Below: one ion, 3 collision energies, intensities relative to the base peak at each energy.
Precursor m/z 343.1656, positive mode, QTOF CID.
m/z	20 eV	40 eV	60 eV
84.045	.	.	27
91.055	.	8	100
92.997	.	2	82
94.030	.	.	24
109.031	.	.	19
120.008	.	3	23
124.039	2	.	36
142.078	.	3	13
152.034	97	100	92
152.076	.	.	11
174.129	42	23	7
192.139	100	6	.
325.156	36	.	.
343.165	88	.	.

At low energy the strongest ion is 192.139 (C12H18NO+), but at high energy 91.055 (C7H7+) outgrows it.
1. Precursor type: [M+H]+
2. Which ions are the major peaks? 325.156 C19H21N2O3+, 192.139 C12H18NO+, 174.129 C12H16N+, 152.034 C7H6NO3+, 142.078 C11H10+, 124.039 C6H6NO2+, 120.008 C6H2NO2+, 94.030 C5H4NO+
3. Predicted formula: C19H22N2O4
4. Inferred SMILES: COc1cc(=O)[nH]cc1C(=O)N1CCCC(CO)(c2ccccc2)C1
